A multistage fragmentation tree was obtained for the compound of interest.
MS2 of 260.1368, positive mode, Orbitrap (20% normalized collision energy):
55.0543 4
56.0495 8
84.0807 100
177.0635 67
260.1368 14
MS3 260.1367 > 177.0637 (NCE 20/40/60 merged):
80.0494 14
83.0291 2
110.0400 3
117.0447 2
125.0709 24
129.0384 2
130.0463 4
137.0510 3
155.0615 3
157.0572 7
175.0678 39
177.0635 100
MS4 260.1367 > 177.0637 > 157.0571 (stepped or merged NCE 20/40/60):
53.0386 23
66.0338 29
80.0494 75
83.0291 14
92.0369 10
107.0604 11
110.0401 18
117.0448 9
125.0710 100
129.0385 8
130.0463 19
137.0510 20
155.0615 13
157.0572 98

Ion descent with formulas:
C12H17F3N3+ -(C5H9N)-> C7H8F3N2+ -(FH)-> C7H7F2N2+
{"adduct": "[M+H]+", "formula": "C12H16F3N3", "smiles": "CN(c1ccnc(C(F)(F)F)c1)C1CCNCC1"}
